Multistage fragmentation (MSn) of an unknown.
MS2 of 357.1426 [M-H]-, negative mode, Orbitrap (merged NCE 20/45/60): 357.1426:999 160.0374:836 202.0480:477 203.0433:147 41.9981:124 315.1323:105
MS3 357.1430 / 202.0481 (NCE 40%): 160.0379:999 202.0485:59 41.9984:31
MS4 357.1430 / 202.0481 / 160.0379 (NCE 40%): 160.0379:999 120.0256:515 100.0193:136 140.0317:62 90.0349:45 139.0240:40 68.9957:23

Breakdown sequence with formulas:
C17H20F3N2O3-, minus C8H13NO2 gives C9H7F3NO-, minus C2H2O gives C7H5F3N-
1. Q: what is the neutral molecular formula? C17H21F3N2O3
2. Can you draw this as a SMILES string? C1CC(NC(=O)c2cc(NC(C)=O)cc(C(F)(F)F)c2)CCC1CO
